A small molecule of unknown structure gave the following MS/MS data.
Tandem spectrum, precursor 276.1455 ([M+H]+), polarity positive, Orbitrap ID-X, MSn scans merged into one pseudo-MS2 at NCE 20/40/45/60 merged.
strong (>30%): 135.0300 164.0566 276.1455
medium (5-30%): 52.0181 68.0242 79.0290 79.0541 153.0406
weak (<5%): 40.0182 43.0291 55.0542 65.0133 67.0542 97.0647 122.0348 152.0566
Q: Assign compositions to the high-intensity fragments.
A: 164.0566 C6H6N5O+; 152.0566 C5H6N5O+; 135.0300 C5H3N4O+; 79.0541 C6H7+; 67.0542 C5H7+; 55.0542 C4H7+; 40.0182 C2H2N+
Q: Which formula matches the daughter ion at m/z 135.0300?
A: C5H3N4O+
Q: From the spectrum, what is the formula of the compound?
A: C13H17N5O2
Q: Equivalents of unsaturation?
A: 8
Q: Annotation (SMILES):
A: O=c1[nH]c(N2CCC3(CCCOC3)C2)nc2[nH]ncc12
